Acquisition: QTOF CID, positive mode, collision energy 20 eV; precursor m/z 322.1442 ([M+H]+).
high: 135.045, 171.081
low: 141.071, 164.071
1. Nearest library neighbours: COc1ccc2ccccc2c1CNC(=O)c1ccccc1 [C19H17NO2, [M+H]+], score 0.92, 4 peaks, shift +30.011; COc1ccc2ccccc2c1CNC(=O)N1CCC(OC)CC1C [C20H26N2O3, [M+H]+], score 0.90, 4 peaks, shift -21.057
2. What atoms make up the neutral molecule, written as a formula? C20H19NO3
3. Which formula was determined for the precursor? C20H20NO3+
4. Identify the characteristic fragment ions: 135.045 = methylenedioxybenzyl or methoxybenzoyl
5. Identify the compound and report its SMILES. COc1ccc(C(=O)NCc2c(OC)ccc3ccccc23)cc1
